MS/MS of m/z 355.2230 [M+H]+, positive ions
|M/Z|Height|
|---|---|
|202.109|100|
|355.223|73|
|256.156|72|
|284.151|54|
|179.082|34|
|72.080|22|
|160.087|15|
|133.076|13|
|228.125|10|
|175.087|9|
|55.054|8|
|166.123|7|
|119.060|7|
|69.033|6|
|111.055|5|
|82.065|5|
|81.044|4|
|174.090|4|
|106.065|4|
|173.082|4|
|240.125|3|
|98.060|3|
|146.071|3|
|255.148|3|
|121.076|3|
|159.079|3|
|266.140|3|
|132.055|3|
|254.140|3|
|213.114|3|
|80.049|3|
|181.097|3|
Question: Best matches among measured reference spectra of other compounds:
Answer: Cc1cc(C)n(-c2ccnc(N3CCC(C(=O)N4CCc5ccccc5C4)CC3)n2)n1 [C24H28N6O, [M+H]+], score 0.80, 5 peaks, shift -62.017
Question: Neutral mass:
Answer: 354.2168
Question: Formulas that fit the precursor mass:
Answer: C16H32F2N2O2S (+1.3 ppm), C19H26N6O (-3.1 ppm), C16H35O6P (-4.0 ppm), C19H31FN2OS (+4.5 ppm); 19 CHNOPSFCl formulas within 5 ppm
Question: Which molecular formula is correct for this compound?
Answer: C19H26N6O
Question: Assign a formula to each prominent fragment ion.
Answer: 284.151 C15H18N5O+, 256.156 C14H18N5+, 202.109 C10H12N5+
Question: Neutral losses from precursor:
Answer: C4H9N (pyrrolidine) to 284.151
Question: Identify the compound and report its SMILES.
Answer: Cc1cc(C)n(-c2cncc(N3CCC(C(=O)N4CCCC4)CC3)n2)n1
Question: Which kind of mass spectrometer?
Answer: Orbitrap ID-X
Question: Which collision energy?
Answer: merged NCE 20/45/60
